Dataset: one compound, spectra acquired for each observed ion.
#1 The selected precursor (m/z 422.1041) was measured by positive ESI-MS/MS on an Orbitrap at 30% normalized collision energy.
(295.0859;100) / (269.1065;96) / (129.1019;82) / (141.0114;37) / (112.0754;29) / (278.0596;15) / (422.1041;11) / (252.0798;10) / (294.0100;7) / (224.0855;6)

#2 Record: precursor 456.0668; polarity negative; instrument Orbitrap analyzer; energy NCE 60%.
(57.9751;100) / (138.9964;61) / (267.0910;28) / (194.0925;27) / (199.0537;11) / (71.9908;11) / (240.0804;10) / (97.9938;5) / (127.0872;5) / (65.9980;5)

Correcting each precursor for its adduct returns 421.0968 from 422.1041 as [M+H]+; 421.0974 from 456.0668 as [M+Cl]-.
Deduce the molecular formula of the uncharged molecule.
C18H20ClN5O3S
Major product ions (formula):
from the [M+Cl]- precursor, 127.0872 C6H11N2O-, 97.9938 C3H2N2S-
In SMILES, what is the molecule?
NC(=O)C1CCN(C(=O)Cc2csc(NC(=O)Nc3ccc(Cl)cc3)n2)CC1
What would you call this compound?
1-[2-(2-{[(4-CHLOROPHENYL)CARBAMOYL]AMINO}-1,3-THIAZOL-4-YL)ACETYL]PIPERIDINE-4-CARBOXAMIDE
